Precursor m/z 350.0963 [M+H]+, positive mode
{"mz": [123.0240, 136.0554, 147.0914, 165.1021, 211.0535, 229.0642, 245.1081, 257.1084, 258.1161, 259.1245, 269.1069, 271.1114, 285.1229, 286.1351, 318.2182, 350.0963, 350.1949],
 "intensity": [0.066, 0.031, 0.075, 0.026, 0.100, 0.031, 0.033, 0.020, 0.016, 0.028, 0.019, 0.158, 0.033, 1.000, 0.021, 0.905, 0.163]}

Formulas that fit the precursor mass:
C16H16FN3O3S (-1.8 ppm), C12H25Cl2NO4S (+2.5 ppm), C24H12FNO (-3.6 ppm), C9H16FN9OS2 (-3.7 ppm), C12H19ClF3NO5 (-3.9 ppm); 49 CHNOPSFCl formulas within 5 ppm
Elemental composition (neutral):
C16H16FN3O3S
Predicted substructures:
amide, aniline nitrogen, sulfonamide, benzene ring, aryl fluoride
Which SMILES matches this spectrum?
Cc1cc2c(cc1NC(=O)c1cccc(F)c1)N(C)S(=O)(=O)N2C
Instrument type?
Orbitrap ID-X
Collision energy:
20% (normalized)
